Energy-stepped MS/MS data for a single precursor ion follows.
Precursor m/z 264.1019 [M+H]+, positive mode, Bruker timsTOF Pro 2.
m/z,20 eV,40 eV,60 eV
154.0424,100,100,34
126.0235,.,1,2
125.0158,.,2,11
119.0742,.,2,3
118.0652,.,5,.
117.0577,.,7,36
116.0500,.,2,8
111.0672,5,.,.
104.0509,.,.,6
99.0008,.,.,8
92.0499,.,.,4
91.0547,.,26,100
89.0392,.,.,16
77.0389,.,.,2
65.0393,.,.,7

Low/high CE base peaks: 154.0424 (C8H9ClN+) / 91.0547 (C7H7+).
Q: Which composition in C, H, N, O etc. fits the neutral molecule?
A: C12H14ClN5
Q: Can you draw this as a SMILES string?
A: Cc1cccc(Cl)c1NCc1nnnn1C1CC1
